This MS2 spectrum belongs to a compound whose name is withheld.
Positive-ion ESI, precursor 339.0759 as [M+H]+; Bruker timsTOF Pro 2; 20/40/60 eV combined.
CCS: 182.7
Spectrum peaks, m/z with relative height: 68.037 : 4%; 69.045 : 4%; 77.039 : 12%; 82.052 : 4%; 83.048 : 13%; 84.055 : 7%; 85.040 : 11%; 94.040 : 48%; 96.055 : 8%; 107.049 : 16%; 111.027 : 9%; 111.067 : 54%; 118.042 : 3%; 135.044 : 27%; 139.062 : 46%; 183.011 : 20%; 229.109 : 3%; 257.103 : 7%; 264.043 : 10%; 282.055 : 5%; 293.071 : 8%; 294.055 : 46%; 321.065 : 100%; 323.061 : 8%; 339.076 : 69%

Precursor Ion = C13H15N4O5S+
Neutral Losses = H2O (water) to 321.065
Diagnostic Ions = 77.039 = phenyl
Formula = C13H14N4O5S
Rdbe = 9
Smiles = Cc1cc(C(=O)O)ccc1S(=O)(=O)Nc1cnn(CC(N)=O)c1
Name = 4-{[1-(carbamoylmethyl)-1H-pyrazol-4-yl]sulfamoyl}-3-methylbenzoic acid
